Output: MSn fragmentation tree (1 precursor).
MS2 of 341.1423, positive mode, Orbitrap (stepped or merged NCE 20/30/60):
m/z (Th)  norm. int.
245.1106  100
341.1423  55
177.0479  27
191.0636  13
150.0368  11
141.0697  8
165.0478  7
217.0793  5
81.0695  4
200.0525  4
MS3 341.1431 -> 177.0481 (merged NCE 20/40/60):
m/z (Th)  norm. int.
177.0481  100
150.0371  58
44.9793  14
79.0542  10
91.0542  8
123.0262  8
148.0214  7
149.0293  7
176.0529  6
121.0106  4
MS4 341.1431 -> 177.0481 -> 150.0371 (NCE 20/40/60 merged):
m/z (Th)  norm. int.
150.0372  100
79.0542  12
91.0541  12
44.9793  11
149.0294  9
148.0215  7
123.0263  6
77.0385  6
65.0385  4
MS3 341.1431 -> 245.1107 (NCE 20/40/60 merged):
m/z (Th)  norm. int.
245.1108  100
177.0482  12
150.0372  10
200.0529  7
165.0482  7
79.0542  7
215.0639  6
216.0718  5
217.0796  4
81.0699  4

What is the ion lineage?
C18H21N4OS+ -(C9H12N2O)-> C9H9N2S+ -(CHN)-> C8H8NS+
C18H21N4OS+ -(C4H4N2O)-> C14H17N2S+
ADDUCT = [M+H]+
FORMULA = C18H20N4OS
SMILES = Cc1ccc2nc(N3CCC(COc4cnccn4)CC3)sc2c1
NAME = 6-methyl-2-{4-[(pyrazin-2-yloxy)methyl]piperidin-1-yl}-1,3-benzothiazole
